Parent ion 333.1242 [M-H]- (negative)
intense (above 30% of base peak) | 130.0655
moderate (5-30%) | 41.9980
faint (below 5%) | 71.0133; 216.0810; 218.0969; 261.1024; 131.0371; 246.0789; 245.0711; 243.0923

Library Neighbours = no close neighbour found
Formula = C20H18N2O3
Precursor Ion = C20H17N2O3-
Fragments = 41.9980 CNO-
Diagnostic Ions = 41.9980 = cyanate
Smiles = Cc1[nH]c2ccccc2c1C1c2ccccc2C(=O)N1CCC(=O)O
Name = 3-[1-(2-methyl-1H-indol-3-yl)-3-oxo-1,3-dihydro-2H-isoindol-2-yl]propanoic acid
Instrument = Orbitrap ID-X
Collision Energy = NCE 60
